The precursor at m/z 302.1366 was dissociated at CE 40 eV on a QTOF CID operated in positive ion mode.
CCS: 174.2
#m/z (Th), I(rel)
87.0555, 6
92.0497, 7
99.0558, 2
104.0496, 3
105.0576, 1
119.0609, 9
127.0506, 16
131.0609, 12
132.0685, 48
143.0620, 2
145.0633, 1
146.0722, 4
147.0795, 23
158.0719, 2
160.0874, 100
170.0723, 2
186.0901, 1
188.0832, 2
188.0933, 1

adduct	[M+H]+
neutral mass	301.1287
formula	C13H15N7O2
fragments	160.0874 C9H10N3+; 146.0722 C8H8N3+; 132.0685 C8H8N2+; 131.0609 C8H7N2+; 127.0506 C5H7N2O2+; 119.0609 C7H7N2+; 92.0497 C6H6N+; 87.0555 C3H7N2O+
name	1-(2-{[3-(5-methyl-1H-1,2,3,4-tetrazol-1-yl)phenyl]amino}acetyl)imidazolidin-2-one
smiles	Cc1nnnn1-c1cccc(NCC(=O)N2CCNC2=O)c1
